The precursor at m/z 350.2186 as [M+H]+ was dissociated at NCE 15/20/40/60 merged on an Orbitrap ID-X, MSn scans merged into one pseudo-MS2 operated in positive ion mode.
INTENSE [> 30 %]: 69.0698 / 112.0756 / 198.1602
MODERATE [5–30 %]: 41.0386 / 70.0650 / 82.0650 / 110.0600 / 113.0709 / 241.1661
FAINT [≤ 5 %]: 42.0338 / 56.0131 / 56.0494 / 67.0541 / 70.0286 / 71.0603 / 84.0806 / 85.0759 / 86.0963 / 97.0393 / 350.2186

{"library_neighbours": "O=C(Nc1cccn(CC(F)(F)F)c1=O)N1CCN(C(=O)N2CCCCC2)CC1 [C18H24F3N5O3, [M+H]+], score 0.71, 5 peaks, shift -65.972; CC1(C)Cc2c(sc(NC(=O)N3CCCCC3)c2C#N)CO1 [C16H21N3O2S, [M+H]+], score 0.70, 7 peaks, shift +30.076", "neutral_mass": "349.2114", "formula": "C17H27N5O3", "fragments": "198.1602 C10H20N3O+, 113.0709 C5H9N2O+, 112.0756 C6H10NO+, 110.0600 C6H8NO+, 69.0698 C5H9+", "name": "N-[(2-ethyl-1,3-oxazol-5-yl)methyl]-4-(piperidine-1-carbonyl)piperazine-1-carboxamide", "smiles": "CCc1ncc(CNC(=O)N2CCN(C(=O)N3CCCCC3)CC2)o1"}
